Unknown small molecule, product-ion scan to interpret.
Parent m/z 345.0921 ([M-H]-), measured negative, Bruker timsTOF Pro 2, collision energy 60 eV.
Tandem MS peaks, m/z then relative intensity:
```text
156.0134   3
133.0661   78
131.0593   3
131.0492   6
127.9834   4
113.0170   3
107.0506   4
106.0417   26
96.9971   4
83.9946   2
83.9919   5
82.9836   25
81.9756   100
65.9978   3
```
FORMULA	C17H18N2O4S
SMILES	c1cccc2c1C(C(=O)NCc1nc(C(=O)OCC)cs1)CCO2
